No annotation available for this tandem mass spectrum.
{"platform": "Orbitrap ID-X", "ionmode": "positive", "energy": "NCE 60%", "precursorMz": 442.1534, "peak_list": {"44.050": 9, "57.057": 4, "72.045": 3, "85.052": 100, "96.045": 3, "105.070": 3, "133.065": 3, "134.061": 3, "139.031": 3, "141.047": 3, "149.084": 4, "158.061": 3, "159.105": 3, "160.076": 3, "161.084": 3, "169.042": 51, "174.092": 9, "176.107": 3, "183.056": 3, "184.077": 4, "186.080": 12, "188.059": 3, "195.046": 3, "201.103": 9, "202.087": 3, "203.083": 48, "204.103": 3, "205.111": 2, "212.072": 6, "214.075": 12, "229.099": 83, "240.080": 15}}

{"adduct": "[M+H]+", "formula": "C23H24ClN3O4", "smiles": "COc1ccc(-c2ccc(=O)n(CCNC(=O)COc3cc(C)c(Cl)c(C)c3)n2)cc1"}
